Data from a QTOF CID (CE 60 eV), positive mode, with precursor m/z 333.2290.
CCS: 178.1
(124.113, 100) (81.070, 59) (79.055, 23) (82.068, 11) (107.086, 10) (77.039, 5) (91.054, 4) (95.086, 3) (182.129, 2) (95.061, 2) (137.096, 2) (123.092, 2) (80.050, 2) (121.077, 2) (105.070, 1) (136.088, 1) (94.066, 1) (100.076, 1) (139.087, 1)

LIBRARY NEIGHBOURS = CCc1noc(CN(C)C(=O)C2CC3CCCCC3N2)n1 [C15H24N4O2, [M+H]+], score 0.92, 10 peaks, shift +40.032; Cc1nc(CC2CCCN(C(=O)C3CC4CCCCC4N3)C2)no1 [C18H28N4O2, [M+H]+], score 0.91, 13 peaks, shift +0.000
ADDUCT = [M+H]+
NEUTRAL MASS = 332.2212
FORMULA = C18H28N4O2
FRAGMENTS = 124.113 C8H14N+, 107.086 C8H11+, 91.054 C7H7+, 81.070 C6H9+, 79.055 C6H7+, 77.039 C6H5+
SMILES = Cn1cc(C2(C)CN(C(=O)C3CC4CCCCC4N3)CCO2)cn1
